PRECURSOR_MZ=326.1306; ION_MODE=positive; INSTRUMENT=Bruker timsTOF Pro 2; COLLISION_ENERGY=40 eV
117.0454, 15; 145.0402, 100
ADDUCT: [M+H]+
FORMULA: C18H16FN3O2
PRECURSOR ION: C18H17FN3O2+
FRAGMENTS: 145.0402 C8H5N2O+
RDBE: 12
SMILES: O=C(c1cccc2[nH]cnc12)N1CC(O)CC1c1cccc(F)c1
